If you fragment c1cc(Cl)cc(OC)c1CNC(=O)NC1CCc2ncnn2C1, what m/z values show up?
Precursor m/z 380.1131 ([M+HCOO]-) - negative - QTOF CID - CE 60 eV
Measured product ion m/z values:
mass/charge = 81.034, 82.041, 94.040, 96.057, 120.056, 137.083, 180.993, 195.034
relative abundance = 62, 19, 5, 19, 9, 100, 8, 5
